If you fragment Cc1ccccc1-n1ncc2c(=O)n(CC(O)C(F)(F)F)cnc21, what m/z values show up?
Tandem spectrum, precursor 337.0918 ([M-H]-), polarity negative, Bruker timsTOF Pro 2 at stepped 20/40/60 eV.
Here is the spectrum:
strong (>30%): 267.0893 225.0783 155.0611
medium (5-30%): 239.0952 222.0911 221.0824 182.0712 154.0559 147.0341
weak (<5%): 268.0809 226.0740 223.0998 223.0952 222.0865 65.9991
CCS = 184.9
